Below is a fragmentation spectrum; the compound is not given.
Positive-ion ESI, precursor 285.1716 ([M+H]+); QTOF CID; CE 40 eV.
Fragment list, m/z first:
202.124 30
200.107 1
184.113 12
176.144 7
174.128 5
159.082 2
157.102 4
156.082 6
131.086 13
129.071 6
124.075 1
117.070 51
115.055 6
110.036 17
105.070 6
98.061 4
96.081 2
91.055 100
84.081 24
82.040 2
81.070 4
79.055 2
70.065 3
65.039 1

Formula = C16H20N4O
Smiles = O=C(Nc1cn[nH]c1)N1CCCCC1Cc1ccccc1
